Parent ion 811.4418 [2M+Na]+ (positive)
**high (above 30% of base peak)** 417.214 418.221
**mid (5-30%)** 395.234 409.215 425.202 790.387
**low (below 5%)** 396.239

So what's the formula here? C24H30N2O3
How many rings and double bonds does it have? 11
Output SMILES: COc1ccc(C2(CNC(=O)C(C)N3CCc4ccccc43)CCOCC2)cc1
Instrument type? Bruker timsTOF Pro 2
Collision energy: stepped 20/40/60 eV
Collision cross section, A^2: 273.7
